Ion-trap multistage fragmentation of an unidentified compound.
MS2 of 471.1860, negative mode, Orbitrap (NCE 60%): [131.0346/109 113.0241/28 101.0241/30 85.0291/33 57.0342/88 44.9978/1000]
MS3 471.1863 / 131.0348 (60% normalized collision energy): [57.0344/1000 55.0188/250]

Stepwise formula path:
C22H31O11-, minus C17H24O7 gives C5H7O4-
1. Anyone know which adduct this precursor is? [M+HCOO]-
2. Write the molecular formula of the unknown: C21H30O9
3. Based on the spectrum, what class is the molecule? Lipids and lipid-like molecules > Prenol lipids > Sesquiterpenoids
4. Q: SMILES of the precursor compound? C(O)C(O)C(=C)C(=O)OC1CC2(C)C(O)CCC(C=O)C2C(O)C1C(=C)C(=O)OC
